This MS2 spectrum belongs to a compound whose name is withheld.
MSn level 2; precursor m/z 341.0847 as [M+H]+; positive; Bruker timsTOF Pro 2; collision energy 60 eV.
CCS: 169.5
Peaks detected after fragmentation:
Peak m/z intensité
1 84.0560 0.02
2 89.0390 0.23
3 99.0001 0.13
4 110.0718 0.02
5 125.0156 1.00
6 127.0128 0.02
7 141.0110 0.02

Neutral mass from [M+H]+: 341.0847 - 1.0073 = 340.0774 Da.
107 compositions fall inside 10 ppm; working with C14H17ClN4O2S (+4.0 ppm; RDBE 8).
Product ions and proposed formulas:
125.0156 C7H6Cl+, loss of C7H12N4O2S; chlorobenzyl
89.0390 C7H5+, loss of C7H13ClN4O2S
Pretty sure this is Cc1cccc(Cl)c1S(=O)(=O)N1CCCC1c1nncn1C - formula checks out as C14H17ClN4O2S.
